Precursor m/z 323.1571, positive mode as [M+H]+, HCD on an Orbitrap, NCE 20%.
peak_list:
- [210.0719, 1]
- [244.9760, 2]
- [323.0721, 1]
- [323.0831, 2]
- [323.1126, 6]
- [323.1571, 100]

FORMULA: C20H22N2S
